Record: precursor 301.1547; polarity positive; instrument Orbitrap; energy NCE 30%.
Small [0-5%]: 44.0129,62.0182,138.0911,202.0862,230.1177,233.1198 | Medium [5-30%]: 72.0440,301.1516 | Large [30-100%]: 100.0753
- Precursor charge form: [M+H]+
- Determine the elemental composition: C17H20N2O3
- Looking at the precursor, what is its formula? C17H21N2O3+
- Annotate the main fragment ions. 100.0753 C5H10NO+; 72.0440 C3H6NO+
- Propose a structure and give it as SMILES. CCN(CC)C(=O)Oc1cc(=O)n2c3c(cccc13)CCC2
- What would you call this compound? 5-oxo-2,3-dihydro-1H,5H-pyrido[3,2,1-ij]quinolin-7-yl diethylcarbamate
